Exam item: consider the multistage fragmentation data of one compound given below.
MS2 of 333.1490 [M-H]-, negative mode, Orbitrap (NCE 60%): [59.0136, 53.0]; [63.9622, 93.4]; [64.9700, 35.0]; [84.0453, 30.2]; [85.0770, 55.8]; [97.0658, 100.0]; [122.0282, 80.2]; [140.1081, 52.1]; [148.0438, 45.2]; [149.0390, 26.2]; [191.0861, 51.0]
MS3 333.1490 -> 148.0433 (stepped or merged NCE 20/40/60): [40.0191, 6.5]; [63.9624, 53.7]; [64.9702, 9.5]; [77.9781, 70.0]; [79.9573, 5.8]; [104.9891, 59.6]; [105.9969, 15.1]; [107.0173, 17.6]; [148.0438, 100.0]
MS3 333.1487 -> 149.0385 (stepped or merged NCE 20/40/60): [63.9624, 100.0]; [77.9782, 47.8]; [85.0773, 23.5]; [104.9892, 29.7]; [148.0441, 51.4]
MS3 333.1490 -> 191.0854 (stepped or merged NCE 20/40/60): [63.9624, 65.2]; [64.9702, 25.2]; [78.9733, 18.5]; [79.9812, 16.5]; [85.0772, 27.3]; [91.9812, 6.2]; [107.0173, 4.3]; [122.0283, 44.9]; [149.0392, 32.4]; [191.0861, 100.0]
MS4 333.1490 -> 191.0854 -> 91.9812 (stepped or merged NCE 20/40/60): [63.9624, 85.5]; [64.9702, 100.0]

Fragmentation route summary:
C14H25N2O5S- -(C9H15NO3)-> C5H10NO2S-
C14H25N2O5S- -(C10H16O3)-> C4H9N2O2S-
C14H25N2O5S- -(C7H10O3)-> C7H15N2O2S- -(C6H13N)-> CH2NO2S-
FORMULA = C14H26N2O5S
SMILES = CCCS(=O)(=O)N1CCN(C(=O)CC(C)(C)CC(=O)O)CC1
